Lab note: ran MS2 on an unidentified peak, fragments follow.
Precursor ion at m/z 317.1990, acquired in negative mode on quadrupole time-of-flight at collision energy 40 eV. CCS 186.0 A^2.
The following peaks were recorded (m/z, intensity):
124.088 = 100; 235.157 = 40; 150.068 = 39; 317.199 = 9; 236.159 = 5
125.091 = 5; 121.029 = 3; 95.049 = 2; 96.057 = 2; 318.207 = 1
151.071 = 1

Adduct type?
[M-H]-
Calc. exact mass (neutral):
318.2056
Looking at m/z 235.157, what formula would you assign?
C12H19N4O-
To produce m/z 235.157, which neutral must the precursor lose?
C5H6O
Based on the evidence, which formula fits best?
C17H26N4O2
Q: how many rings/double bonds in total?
7
Propose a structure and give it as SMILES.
CCCc1cc(NC(=O)C2CCCCN2C(=O)C2CC2C)n[nH]1
